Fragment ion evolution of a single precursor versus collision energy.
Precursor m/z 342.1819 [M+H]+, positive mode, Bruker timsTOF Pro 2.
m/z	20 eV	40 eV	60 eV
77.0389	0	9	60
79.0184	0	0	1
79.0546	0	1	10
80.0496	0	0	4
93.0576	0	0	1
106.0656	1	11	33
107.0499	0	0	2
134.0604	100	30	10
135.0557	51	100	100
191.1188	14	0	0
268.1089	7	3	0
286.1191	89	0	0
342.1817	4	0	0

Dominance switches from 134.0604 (C8H8NO+) to 135.0557 (C7H7N2O+) across the collision energy range.
{"fragments": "286.1191 C15H16N3O3+; 191.1188 C11H15N2O+; 135.0557 C7H7N2O+; 134.0604 C8H8NO+; 106.0656 C7H8N+; 77.0389 C6H5+", "formula": "C19H23N3O3", "smiles": "Cc1ccc(C(=O)O)cc1NC(=O)c1cc(C2CC2)n(C(C)(C)C)n1"}
